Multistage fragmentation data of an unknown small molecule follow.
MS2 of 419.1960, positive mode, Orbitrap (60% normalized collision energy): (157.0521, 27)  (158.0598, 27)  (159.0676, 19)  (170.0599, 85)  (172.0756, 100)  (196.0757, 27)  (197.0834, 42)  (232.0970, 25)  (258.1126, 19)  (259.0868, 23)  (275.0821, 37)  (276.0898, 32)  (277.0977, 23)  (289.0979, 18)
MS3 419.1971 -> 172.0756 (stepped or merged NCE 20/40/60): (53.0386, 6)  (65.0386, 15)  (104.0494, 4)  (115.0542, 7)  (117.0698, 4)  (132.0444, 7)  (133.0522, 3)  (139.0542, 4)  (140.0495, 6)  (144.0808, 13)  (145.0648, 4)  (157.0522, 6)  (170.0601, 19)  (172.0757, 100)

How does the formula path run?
C25H27N2O4+ -(C14H17NO3)-> C11H10NO+
- Precursor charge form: [M+H]+
- What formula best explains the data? C25H26N2O4
- Best-matching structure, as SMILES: CCN1C(=CC=Cc2oc3ccccc3[n+]2CCCCCC(=O)[O-])Oc2ccccc21
- Which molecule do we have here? CY2
